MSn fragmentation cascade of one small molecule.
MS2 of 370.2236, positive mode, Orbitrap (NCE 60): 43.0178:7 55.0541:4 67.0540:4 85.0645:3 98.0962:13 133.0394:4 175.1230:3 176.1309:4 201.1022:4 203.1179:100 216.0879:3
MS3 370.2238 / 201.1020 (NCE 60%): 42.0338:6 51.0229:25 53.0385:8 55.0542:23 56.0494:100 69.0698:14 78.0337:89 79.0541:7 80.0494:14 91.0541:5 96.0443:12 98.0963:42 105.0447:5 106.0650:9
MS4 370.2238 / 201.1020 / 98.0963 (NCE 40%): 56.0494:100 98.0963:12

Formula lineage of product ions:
C20H28N5O2+, minus C8H15N3O gives C12H13N2O+, minus C6HNO gives C6H12N+
Precursor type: [M+H]+
Assigned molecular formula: C20H27N5O2
Predicted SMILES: CC1CCN(c2ccc(C(=O)Nc3cnn(CC4CCCO4)c3)cn2)CC1
